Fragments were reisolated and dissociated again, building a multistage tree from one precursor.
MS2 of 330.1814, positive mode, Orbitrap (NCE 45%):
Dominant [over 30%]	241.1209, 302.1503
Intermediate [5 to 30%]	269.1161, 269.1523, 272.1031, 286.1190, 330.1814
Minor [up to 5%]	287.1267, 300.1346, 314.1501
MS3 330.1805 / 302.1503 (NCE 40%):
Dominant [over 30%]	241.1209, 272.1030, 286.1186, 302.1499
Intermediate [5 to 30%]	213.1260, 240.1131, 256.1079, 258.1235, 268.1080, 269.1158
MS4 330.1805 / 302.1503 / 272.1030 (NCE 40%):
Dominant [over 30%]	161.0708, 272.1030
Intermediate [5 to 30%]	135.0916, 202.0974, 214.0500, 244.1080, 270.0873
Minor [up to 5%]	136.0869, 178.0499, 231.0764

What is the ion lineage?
C18H24N3O3+, minus C2H4 gives C16H20N3O3+, minus C2H6 gives C14H14N3O3+
Q: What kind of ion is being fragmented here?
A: [M+H]+
Q: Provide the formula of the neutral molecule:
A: C18H23N3O3
Q: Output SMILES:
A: COc1cc(Nc2cc(C3CCC3)nc(C)n2)cc(OC)c1OC
